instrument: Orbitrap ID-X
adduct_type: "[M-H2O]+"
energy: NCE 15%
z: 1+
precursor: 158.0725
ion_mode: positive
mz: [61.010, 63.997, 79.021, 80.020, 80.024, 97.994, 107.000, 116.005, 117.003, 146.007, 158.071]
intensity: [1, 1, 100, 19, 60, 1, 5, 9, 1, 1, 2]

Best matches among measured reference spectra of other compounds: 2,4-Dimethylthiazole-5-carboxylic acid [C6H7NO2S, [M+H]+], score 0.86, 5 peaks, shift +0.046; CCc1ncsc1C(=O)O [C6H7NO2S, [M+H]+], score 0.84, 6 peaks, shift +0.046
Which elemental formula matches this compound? C11H12O2
